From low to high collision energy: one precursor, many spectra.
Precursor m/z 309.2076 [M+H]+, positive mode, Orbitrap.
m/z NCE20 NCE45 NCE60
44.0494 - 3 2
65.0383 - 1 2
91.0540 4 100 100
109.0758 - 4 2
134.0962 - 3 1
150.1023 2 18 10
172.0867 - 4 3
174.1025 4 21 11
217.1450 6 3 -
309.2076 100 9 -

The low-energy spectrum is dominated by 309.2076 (C19H25N4+), the high-energy spectrum by 91.0540 (C7H7+).
{"fragments": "174.1025 C10H12N3+; 150.1023 C8H12N3+; 91.0540 C7H7+", "formula": "C19H24N4", "smiles": "Cc1cc(C)nc(N2CC3CN(Cc4ccccc4)CC3C2)n1"}
